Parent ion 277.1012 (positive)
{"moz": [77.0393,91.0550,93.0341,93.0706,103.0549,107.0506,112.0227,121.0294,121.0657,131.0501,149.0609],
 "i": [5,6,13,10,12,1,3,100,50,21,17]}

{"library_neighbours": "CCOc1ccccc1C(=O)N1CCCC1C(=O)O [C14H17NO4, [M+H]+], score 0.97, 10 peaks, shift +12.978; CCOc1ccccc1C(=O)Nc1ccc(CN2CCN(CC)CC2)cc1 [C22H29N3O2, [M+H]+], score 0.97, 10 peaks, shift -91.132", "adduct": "[M+H]+", "candidate_formulas": "C14H16N2O2S (+2.4 ppm), C8H18F2N2O4S (-5.8 ppm), C8H16ClF3N4O (-9.2 ppm), C6H15ClF2N6O2 (+9.5 ppm); 36 CHNOPSFCl formulas within 10 ppm", "formula": "C14H16N2O2S", "groups": "amide, benzene ring, thiazole", "smiles": "CCOc1ccccc1C(=O)NCc1csc(C)n1", "instrument": "Bruker timsTOF Pro 2", "collision_energy": "40 eV", "ccs": "162.7"}
